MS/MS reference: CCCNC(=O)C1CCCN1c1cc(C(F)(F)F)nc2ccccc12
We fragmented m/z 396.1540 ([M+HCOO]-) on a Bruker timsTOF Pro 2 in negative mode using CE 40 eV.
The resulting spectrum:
126.0912 3 C7H12NO-
196.0375 100 C10H5F3N-
197.0523 2 C12H6FN2-
210.0516 3
211.0476 2 C10H6F3N2-
211.0519 5
237.0643 45 C12H8F3N2-
237.1089 2
265.0970 40 C14H12F3N2-
322.1106 3
CCS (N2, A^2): 188.3
